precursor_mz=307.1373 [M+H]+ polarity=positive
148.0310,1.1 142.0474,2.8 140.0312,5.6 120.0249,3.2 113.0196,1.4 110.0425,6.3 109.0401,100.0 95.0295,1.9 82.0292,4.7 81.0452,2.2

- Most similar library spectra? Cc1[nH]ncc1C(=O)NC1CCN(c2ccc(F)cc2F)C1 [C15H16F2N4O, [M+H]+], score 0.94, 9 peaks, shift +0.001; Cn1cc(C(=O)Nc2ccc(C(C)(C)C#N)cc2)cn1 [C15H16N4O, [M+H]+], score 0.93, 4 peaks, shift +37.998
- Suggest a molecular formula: C15H16F2N4O
- Predicted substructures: amide; aniline nitrogen; benzene ring; pyrrolidine; pyrazole; aryl fluoride
- Library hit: N-[1-(2,6-difluorophenyl)pyrrolidin-3-yl]-1-methyl-1H-pyrazole-4-carboxamide
- Candidate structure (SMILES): Cn1cc(C(=O)NC2CCN(c3c(F)cccc3F)C2)cn1
- MS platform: Bruker timsTOF Pro 2
- CE: 60 eV
- Collision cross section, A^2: 166.8
